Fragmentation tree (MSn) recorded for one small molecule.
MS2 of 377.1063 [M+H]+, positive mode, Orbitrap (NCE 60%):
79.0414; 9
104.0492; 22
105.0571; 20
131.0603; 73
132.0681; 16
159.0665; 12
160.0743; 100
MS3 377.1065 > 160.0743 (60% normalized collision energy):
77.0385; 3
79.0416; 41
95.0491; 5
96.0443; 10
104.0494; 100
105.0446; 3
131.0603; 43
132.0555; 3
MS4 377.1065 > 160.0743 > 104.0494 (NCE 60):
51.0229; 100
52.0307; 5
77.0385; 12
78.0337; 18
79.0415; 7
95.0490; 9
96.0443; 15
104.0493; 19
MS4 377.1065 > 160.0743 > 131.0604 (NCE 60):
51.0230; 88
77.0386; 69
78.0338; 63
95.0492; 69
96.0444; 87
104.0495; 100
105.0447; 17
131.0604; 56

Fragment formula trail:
C20H17N4O2S+ -(C12H9O2S)-> C8H8N4+ -(HN2)-> C8H7N2+
Formula	C20H16N4O2S
Smiles	O=S(=O)(Nc1cc(-c2cccnc2)[nH]n1)c1cccc(-c2ccccc2)c1
